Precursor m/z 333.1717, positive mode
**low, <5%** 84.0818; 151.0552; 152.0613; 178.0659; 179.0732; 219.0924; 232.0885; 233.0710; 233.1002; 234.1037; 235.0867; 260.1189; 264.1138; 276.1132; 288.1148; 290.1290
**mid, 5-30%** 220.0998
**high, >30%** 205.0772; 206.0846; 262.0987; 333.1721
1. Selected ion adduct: [M+H]+
2. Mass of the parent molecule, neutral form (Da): 332.1637
3. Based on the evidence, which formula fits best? C20H20N4O
4. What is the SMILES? n1ccc(-c2cc(C(=O)N3CC(N(C)C)C3)c3ccccc3n2)cc1
5. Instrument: Bruker timsTOF Pro 2
6. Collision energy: 20/40/60 eV combined
7. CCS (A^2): 192.7
